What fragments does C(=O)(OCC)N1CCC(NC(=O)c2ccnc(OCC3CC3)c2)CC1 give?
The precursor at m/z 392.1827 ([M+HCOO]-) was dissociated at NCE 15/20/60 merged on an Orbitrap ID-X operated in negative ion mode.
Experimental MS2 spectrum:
MAJOR (30-100%): [346.177 [C18H24N3O4-]	44.998 [CHO2-]	94.029 [C5H4NO-]]
MODERATE (5-30%): [93.021 [C5H3NO-]]
MINOR (0-5%): [41.998 [CNO-]	96.008	109.016]
